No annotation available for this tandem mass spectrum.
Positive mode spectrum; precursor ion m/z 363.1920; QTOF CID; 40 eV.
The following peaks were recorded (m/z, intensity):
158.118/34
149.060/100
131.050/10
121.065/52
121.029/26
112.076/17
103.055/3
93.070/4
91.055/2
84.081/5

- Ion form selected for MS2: [M+H]+
- Provide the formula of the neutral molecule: C19H26N2O5
- What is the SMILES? CCOC(=O)C1CCN(C(=O)CNC(=O)c2ccccc2OCC)CC1
